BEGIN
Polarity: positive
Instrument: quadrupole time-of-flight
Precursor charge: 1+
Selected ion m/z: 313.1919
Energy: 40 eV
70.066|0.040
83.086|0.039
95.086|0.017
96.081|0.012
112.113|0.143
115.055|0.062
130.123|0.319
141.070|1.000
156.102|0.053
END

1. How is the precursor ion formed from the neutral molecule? [M+H]+
2. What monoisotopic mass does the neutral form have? 312.1838
3. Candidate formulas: C13H30Cl2N4 (-0.4 ppm), C16H25FN2O3 (-1.0 ppm), C10H26FN6O2P (+2.4 ppm), C19H24N2O2 (+2.7 ppm), C11H28N4O4S (+4.8 ppm); 25 CHNOPSFCl formulas within 10 ppm
4. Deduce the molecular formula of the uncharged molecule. C19H24N2O2
5. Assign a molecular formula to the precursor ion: C19H25N2O2+
6. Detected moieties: alcohol, urea, benzene ring, piperidine
7. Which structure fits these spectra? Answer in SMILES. CC1(CO)CCN(C(=O)NCc2ccc3ccccc3c2)CC1
